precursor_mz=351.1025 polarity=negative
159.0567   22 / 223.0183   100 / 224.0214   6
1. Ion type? [M-H]-
2. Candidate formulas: C16H20N2O5S (+1.4 ppm), C10H21N6O4PS (+4.3 ppm), C17H21O6P (+6.3 ppm), C12H11F3N10 (-6.4 ppm), C20H12N6O (+7.1 ppm); 104 CHNOPSFCl formulas within 10 ppm
3. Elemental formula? C16H20N2O5S
4. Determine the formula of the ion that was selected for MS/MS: C16H19N2O5S-
5. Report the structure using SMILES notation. CC(C)CC(CNS(=O)(=O)c1ccc2[nH]c(=O)ccc2c1)C(=O)O
6. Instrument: Bruker timsTOF Pro 2
7. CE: 40 eV
8. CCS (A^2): 182.8
